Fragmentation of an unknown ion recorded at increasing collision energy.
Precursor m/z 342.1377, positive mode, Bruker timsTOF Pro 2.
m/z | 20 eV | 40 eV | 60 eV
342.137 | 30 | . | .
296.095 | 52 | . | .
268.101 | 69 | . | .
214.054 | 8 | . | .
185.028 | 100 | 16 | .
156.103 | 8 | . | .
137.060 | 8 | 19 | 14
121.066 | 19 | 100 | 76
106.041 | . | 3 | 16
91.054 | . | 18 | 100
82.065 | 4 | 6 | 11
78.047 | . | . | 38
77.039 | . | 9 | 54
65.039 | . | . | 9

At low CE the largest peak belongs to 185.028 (C8H9O3S+); by high CE, 91.054 (C7H7+) is largest.
- State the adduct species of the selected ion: [M+H]+
- Interpreted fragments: 296.095 C14H18NO4S+; 268.101 C13H18NO3S+; 185.028 C8H9O3S+; 137.060 C8H9O2+; 121.066 C8H9O+; 106.041 C7H6O+; 91.054 C7H7+; 82.065 C5H8N+
- What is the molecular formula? C16H23NO5S
- Putative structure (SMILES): CCOC(=O)C1CCN(S(=O)(=O)c2ccc(C)cc2OC)CC1
